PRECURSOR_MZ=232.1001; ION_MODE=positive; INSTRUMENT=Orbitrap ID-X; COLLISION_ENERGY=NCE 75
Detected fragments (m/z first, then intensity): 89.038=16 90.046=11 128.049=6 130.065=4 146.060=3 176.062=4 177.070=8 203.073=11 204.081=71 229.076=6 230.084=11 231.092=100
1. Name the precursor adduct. [M]+
2. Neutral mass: 232.1000
3. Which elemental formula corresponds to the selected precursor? C16H12N2+
4. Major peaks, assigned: 231.092 C16H11N2+
5. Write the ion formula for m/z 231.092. C16H11N2+
6. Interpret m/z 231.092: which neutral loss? H
7. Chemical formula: C16H12N2
8. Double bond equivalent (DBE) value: 12
9. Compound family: Organoheterocyclic compounds / Indoles and derivatives
10. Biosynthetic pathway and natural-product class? Alkaloids > Tryptophan alkaloids > Simple indole alkaloids
11. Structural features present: benzene ring, indole
12. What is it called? 1H,1'H-3,3'-biindole
13. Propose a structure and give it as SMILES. c1ccc2c(-c3c[nH]c4ccccc34)c[nH]c2c1
14. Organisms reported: Clonostachys rosea
